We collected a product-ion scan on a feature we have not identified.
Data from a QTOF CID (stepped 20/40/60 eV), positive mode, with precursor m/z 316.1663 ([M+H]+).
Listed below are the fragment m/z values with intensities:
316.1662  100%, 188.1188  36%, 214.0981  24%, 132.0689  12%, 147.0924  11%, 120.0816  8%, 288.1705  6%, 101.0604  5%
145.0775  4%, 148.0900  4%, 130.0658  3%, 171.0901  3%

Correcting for [M+H]+, the parent compound comes out at 316.1663 - 1.0073 = 315.1590 Da.
Formula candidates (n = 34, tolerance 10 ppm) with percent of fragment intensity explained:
C17H21N3O3 +2.3 ppm, 100%
C15H18FN7 -5.5 ppm, 85%
C11H22N7O2P +5.6 ppm, 100%
C10H18FN9O2 +7.2 ppm, 100%
Fragment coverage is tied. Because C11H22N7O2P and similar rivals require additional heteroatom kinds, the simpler C17H21N3O3 is chosen (+2.3 ppm; RDBE 9).
Identify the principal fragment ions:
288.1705 C16H22N3O2+, loss of carbon monoxide (CO)
214.0981 C12H12N3O+, loss of C5H10O2
188.1188 C11H14N3+, loss of C6H8O3
101.0604 C5H9O2+, loss of C12H13N3O
Each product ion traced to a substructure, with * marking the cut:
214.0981 *C(=O)Nc1cc(C)nn1-c1ccccc1C
188.1188 *Nc1cc(C)nn1-c1ccccc1C
101.0604 *C1OCCOC1C
Solution: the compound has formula C17H21N3O3 and SMILES Cc1cc(NC(=O)C2OCCOC2C)n(-c2ccccc2C)n1.
Without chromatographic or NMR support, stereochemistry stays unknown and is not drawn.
